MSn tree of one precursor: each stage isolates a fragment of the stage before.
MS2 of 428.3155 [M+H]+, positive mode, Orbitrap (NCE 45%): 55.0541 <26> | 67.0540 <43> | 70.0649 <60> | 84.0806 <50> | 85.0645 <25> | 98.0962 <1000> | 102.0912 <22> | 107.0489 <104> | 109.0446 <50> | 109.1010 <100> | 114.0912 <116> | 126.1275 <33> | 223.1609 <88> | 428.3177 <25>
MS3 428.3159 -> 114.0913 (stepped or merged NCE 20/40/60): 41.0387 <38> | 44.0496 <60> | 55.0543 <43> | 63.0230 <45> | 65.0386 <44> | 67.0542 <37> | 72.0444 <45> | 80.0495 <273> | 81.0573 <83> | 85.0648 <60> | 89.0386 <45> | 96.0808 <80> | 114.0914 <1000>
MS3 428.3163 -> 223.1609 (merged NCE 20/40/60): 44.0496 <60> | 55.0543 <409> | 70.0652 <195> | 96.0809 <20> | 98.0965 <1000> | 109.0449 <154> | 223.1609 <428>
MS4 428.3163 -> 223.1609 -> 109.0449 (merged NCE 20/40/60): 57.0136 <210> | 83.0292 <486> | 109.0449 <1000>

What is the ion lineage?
C27H42NO3+ -(C21H30O2)-> C6H12NO+
So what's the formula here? C27H41NO3
Chemical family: Steroidal alkaloids
Identify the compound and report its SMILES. C12CC3=C(C)C4(CCC3C1CC(=O)C1CC(O)CCC12C)OC1CC(C)CNC1C4C
What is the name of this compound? Peimisine
Which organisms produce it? Fritillaria thunbergii, Fritillaria monantha, Fritillaria cirrhosa and 15 more
